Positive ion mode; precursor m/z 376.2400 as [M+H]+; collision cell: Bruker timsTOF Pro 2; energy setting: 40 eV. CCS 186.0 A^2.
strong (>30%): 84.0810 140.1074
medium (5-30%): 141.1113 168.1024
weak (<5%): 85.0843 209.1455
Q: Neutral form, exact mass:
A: 375.2322
Q: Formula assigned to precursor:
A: C21H31FN3O2+
Q: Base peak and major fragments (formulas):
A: 168.1024 C9H14NO2+, 140.1074 C8H14NO+, 84.0810 C5H10N+
Q: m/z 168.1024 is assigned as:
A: C9H14NO2+
Q: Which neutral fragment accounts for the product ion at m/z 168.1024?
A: C12H17FN2
Q: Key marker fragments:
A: 84.0810 = tetrahydropyridinium (piperidine type)
Q: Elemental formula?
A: C21H30FN3O2
Q: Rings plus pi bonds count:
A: 8
Q: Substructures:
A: amide, tertiary amine, benzene ring, piperidine, aryl fluoride
Q: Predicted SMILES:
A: CCC(=O)N1CCCCC1C(=O)N1CCCN(Cc2ccc(F)cc2)CC1
